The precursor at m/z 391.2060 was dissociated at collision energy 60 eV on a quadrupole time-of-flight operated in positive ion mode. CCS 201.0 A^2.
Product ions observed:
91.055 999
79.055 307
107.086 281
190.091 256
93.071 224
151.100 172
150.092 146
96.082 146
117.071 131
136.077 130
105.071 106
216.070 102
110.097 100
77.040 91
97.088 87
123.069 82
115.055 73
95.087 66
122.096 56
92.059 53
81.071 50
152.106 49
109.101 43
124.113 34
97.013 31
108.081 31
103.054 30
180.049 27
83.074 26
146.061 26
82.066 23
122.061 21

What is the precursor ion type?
[M+H]+
Provide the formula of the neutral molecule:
C21H30N2O3S
Molecular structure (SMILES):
O=C(NC1CCC(c2ccccc2)CC1)N1CCCC2(CCS(=O)(=O)C2)C1
